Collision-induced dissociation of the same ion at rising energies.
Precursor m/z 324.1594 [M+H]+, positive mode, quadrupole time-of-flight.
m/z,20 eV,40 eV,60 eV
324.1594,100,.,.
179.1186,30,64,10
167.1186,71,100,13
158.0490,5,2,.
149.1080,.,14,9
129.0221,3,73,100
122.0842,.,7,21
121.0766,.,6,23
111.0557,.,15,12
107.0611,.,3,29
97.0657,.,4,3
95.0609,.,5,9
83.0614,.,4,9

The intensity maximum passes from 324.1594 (C15H23ClN5O+) at low energy to 129.0221 (C5H6ClN2+) at high energy.
Formula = C15H22ClN5O
Smiles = Cn1cc(Cl)c(CNCC2CCCOC2c2nccn2C)n1
